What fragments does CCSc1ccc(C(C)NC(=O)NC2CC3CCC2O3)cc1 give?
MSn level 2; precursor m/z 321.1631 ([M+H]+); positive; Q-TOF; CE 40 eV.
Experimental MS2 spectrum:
79.0550, int 6 (C6H7+)
96.0818, int 2 (C6H10N+)
97.0657, int 6 (C6H9O+)
103.0549, int 4 (C8H7+)
104.0625, int 5 (C8H8+)
105.0704, int 5 (C8H9+)
109.0113, int 3 (C6H5S+)
114.0920, int 16 (C6H12NO+)
135.0268, int 20 (C8H7S+)
136.0342, int 11 (C8H8S+)
137.0426, int 30 (C8H9S+)
165.0737, int 100 (C10H13S+)
Ion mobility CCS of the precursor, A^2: 179.7
